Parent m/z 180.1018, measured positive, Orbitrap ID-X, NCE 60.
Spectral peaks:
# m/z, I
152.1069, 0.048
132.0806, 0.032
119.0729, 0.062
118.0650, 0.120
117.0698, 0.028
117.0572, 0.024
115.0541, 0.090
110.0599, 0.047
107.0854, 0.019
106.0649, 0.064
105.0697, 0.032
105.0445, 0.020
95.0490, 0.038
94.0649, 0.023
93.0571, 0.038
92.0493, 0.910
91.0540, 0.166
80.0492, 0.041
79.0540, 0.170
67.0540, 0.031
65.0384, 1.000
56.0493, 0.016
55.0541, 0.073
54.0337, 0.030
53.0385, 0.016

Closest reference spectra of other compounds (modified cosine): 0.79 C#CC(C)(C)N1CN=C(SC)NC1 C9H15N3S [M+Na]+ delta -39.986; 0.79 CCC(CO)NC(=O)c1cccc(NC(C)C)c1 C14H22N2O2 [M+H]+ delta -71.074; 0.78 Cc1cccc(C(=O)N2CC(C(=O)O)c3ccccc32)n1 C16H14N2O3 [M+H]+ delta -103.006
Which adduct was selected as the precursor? [M+H]+
Which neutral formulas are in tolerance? C10H13NO2 (-0.6 ppm), C5H14ClN5 (+4.2 ppm)
Give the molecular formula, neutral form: C10H13NO2
What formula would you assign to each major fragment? 118.0650 C8H8N+, 92.0493 C6H6N+, 91.0540 C7H7+
Which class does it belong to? Pyridinecarboxylic acids and derivatives
What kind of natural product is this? Alkaloids > Nicotinic acid alkaloids
What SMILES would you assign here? CCCCc1ccc(C(=O)O)nc1
Assigned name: fusaric acid
